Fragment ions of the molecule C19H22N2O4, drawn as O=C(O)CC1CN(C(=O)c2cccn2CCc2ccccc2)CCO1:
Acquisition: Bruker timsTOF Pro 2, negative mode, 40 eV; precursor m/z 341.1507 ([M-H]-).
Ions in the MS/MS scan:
strong (>30%): 66.036 [C4H4N-] 110.025 [C5H4NO2-]
medium (5-30%): 153.067 [C7H9N2O2-]
weak (<5%): 135.056 [C7H7N2O-] 149.072 [C8H9N2O-] 163.086 [C9H11N2O-] 214.087
Ion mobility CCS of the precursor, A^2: 183.1
